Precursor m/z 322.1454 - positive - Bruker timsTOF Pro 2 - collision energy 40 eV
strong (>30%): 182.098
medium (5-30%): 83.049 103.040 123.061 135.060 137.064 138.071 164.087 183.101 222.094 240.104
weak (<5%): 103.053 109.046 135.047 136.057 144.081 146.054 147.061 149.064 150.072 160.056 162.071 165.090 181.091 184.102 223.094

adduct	[M+H]+
candidate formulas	C12H23F4NO2S (-1.4 ppm), C17H20FNO4 (+1.5 ppm), C13H25ClN3O2P (+2.6 ppm), C17H23NO3S (-5.4 ppm), C8H19F4N7S (+7.0 ppm); 37 CHNOPSFCl formulas within 10 ppm
formula	C17H20FNO4
smiles	O=C(OCC(=O)N1CCOC(c2ccc(F)cc2)C1)C1CCC1
name	2-[2-(4-fluorophenyl)morpholin-4-yl]-2-oxoethyl cyclobutanecarboxylate
